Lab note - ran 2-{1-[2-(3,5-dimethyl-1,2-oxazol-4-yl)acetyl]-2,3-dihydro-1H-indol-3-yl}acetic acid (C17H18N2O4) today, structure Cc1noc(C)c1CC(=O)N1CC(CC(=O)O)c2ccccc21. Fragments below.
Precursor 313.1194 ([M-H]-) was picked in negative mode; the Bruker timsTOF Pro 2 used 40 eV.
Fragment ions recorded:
130.0664=100
132.0819=48
176.0716=48
146.0613=30
116.0510=11
128.0508=7
144.0452=3
110.0597=3
109.0288=2
